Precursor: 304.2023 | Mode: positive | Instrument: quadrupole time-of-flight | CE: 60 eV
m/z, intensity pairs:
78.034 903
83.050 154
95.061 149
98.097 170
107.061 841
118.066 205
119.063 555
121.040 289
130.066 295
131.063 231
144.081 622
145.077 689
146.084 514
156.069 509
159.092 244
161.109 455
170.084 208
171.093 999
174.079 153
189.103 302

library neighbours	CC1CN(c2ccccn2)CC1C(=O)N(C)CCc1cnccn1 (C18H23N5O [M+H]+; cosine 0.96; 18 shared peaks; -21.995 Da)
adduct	[M+H]+
formula	C17H25N3O2
fragments	171.093 C11H11N2+, 161.109 C10H13N2+, 156.069 C10H8N2+, 146.084 C9H10N2+, 145.077 C9H9N2+, 144.081 C10H10N+, 107.061 C6H7N2+, 78.034 C5H4N+
smiles	CC1CN(c2ccccn2)CC1C(=O)N(C)CC1(CO)CC1
